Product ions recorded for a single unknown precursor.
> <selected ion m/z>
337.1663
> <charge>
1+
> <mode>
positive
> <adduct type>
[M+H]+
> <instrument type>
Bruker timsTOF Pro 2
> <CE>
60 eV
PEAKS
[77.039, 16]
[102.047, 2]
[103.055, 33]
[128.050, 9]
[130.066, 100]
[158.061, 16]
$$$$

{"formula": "C19H20N4O2", "smiles": "Cn1ccc2c(C(=O)N3CCCC3c3noc(C4CC4)n3)cccc21"}
